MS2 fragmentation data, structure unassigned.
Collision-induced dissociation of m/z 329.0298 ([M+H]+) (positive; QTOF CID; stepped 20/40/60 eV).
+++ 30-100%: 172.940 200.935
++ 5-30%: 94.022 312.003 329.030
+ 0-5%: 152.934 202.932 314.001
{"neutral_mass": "328.0223", "neutral_losses": "H3N (ammonia) to 312.003", "formula": "C13H14BrFN2O2", "rdbe": "7", "smiles": "c1c(C(=O)N2CC(C)C(C(N)=O)C2)ccc(F)c1Br"}
